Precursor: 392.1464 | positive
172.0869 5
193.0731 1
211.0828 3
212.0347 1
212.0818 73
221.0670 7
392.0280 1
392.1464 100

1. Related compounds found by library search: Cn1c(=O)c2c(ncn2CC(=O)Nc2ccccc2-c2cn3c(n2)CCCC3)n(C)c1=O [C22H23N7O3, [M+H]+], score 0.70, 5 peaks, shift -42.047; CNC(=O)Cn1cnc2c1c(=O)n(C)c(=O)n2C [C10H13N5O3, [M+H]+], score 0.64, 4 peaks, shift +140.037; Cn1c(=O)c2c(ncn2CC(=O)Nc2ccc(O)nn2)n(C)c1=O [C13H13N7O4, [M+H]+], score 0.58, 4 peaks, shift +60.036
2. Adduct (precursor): [M+H]+
3. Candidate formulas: C19H17N7O3 (-0.4 ppm), C11H21N9O5S (+1.2 ppm), C12H23ClN9O2P (-2.5 ppm), C15H26Cl2F3N3O (-3.5 ppm), C17H22N5O4P (-4.6 ppm); 59 CHNOPSFCl formulas within 5 ppm
4. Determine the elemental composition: C19H17N7O3
5. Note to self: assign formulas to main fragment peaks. 221.0670 C9H9N4O3+, 212.0818 C12H10N3O+, 172.0869 C10H10N3+
6. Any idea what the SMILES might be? Cn1c(=O)c2c(ncn2CC(=O)Nc2ccc(-c3ccccc3)nn2)n(C)c1=O
7. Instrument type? Orbitrap ID-X
8. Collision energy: NCE 15
